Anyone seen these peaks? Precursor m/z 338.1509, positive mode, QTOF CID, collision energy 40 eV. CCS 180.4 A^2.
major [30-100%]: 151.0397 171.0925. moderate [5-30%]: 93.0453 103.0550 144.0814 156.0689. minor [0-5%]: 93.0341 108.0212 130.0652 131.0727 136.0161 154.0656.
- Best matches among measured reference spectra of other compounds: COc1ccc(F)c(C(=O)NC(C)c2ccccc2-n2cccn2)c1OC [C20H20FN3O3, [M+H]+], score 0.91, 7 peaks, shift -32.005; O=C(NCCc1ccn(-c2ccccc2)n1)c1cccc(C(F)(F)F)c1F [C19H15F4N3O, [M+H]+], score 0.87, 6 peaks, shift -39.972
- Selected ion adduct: [M+H]+
- Which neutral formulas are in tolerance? C19H19N3O3 (+2.9 ppm), C11H20F5N3O3 (+3.4 ppm), C13H21F2N3O5 (-3.9 ppm); 49 CHNOPSFCl formulas within 10 ppm
- Anyone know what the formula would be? C19H19N3O3
- Which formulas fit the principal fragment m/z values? 171.0925 C11H11N2+; 156.0689 C10H8N2+; 151.0397 C8H7O3+; 131.0727 C9H9N+; 130.0652 C9H8N+; 103.0550 C8H7+
- Please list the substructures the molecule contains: amide, phenol, methoxy, benzene ring, pyrazole
- Structure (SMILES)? COc1ccc(O)cc1C(=O)NC(C)c1ccccc1-n1cccn1
